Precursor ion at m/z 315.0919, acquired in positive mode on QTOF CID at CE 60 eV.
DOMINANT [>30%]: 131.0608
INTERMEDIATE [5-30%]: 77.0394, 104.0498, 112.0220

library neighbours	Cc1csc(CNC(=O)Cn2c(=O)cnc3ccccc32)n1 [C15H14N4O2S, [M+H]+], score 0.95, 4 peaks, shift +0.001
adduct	[M+H]+
candidate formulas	C11H17ClF2N2O4 (+0.4 ppm), C13H8F2N8 (+2.0 ppm), C15H14N4O2S (+2.8 ppm), C7H10F4N8O2 (-5.3 ppm), C12H24ClO3PS (-8.3 ppm); 65 CHNOPSFCl formulas within 10 ppm
formula	C15H14N4O2S
fragments	131.0608 C8H7N2+, 112.0220 C5H6NS+, 77.0394 C6H5+
groups	amide, benzene ring, thiazole
smiles	Cc1cnc(CNC(=O)Cn2c(=O)cnc3ccccc32)s1
name	N-[(5-methyl-1,3-thiazol-2-yl)methyl]-2-(2-oxo-1,2-dihydroquinoxalin-1-yl)acetamide
